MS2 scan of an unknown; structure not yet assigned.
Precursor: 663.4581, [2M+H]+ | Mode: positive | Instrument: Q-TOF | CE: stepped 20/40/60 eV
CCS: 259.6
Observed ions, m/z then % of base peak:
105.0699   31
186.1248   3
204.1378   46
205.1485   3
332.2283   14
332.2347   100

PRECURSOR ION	C38H59N6O4+
FORMULA	C19H29N3O2
SMILES	CCC(Cc1ccc(C)cc1)N(C)C(=O)NC1CCC(=O)N(C)C1
